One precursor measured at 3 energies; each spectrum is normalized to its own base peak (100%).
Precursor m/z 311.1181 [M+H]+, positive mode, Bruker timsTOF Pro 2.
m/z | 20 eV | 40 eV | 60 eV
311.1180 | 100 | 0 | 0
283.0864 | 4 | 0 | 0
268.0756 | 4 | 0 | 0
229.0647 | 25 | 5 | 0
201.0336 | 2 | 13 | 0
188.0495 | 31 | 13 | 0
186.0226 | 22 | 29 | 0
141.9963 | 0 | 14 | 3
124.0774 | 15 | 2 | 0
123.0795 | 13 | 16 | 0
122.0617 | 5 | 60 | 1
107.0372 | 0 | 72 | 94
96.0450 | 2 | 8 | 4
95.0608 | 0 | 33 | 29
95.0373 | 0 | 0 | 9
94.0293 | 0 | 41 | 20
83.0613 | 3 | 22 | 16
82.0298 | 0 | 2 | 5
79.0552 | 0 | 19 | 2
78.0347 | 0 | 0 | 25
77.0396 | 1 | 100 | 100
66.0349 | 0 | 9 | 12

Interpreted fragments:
229.0647 C9H13N2O3S+, 201.0336 C7H9N2O3S+, 188.0495 C6H10N3O2S+, 186.0226 C7H8NO3S+, 141.9963 C5H4NO2S+, 122.0617 C7H8NO+, 95.0608 C5H7N2+, 94.0293 C5H4NO+
Empirical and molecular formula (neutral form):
C13H18N4O3S
Q: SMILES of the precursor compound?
CCOc1ccc(S(=O)(=O)NCCn2cc(C)cn2)cn1
